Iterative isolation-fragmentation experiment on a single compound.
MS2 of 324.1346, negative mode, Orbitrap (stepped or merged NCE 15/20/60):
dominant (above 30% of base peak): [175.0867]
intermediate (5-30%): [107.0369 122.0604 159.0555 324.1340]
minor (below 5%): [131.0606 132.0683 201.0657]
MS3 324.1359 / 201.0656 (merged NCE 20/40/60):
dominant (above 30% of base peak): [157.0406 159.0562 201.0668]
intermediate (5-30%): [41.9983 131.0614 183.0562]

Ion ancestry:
C18H18N3O3-, minus C7H9NO gives C11H9N2O2-
ADDUCT	[M-H]-
FORMULA	C18H19N3O3
NAME	1-(1-acetylindolin-5-yl)-3-(4-methoxyphenyl)urea
SMILES	COc1ccc(NC(=O)Nc2ccc3c(c2)CCN3C(C)=O)cc1
